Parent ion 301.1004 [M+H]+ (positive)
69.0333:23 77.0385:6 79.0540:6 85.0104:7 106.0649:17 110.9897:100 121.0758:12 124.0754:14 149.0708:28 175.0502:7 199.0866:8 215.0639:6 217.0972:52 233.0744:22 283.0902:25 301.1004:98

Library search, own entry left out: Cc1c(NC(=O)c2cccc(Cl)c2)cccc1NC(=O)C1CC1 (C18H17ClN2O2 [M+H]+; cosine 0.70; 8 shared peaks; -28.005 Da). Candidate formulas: C16H16N2O2S (-0.4 ppm), C14H10F2N6 (-1.3 ppm), C8H20N4O4S2 (+1.8 ppm), C13H14F2N2O4 (+3.2 ppm), C10H19Cl2FN4O (+3.8 ppm); 24 CHNOPSFCl formulas within 5 ppm. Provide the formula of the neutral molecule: C16H16N2O2S. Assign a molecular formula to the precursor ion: C16H17N2O2S+. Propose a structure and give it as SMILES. Cc1c(NC(=O)c2cccs2)cccc1NC(=O)C1CC1. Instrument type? Orbitrap ID-X, MSn scans merged into one pseudo-MS2. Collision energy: NCE 20/30/40/60 merged.
